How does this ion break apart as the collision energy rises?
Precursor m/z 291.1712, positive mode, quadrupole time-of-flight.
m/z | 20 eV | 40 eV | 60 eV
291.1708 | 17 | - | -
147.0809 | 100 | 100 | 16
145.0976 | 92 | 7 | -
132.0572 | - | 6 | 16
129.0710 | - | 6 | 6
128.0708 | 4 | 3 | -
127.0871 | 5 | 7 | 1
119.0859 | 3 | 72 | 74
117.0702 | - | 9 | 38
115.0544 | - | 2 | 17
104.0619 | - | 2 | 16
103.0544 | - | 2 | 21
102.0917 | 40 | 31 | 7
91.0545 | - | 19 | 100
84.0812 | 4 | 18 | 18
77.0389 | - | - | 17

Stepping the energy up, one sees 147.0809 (C10H11O+) lose its lead to 91.0545 (C7H7+).
{"adduct": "[M+H]+", "fragments": "147.0809 C10H11O+, 145.0976 C6H13N2O2+, 132.0572 C9H8O+, 119.0859 C9H11+, 117.0702 C9H9+, 115.0544 C9H7+, 104.0619 C8H8+, 103.0544 C8H7+", "formula": "C16H22N2O3", "smiles": "Cc1cccc2c1OCCC2NC(=O)N1CCCC1CO"}
